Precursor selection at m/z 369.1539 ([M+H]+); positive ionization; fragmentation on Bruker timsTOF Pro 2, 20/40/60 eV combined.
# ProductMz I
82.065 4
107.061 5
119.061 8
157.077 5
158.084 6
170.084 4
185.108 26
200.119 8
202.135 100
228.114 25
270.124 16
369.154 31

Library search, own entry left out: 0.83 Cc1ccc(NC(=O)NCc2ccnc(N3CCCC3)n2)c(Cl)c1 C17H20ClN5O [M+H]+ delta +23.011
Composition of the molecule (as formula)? C17H19F3N4O2
Fragment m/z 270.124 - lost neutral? C2H4F3N
Assigned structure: O=C(CC(=O)N1CCC(c2nc3ccccc3[nH]2)CC1)NCC(F)(F)F
